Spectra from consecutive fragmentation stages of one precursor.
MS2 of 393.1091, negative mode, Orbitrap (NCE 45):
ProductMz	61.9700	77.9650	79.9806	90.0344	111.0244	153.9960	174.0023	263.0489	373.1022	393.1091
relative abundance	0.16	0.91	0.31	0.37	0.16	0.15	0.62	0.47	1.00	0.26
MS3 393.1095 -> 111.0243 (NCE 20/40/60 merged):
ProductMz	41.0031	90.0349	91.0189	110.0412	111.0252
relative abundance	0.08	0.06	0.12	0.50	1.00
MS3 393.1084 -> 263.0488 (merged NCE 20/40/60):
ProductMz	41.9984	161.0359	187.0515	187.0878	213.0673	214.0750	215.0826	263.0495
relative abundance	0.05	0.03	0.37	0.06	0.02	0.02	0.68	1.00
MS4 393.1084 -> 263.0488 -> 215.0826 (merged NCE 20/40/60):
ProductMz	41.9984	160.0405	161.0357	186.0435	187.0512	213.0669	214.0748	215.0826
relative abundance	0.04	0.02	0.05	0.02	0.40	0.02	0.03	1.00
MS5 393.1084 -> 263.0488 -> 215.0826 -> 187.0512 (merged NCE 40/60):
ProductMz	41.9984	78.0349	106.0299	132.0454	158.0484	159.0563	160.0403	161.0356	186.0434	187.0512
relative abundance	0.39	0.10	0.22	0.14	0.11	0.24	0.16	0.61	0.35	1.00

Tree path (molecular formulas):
C19H19F2N2O3S- -(C7H8F2)-> C12H11N2O3S- -(OS)-> C12H11N2O2- -(C2H4)-> C10H7N2O2-
Adduct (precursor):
[M-H]-
Determine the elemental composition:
C19H20F2N2O3S
Translate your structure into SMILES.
NS(=O)(=O)c1cc(C(=O)N2CCCCC2Cc2ccc(F)cc2)ccc1F
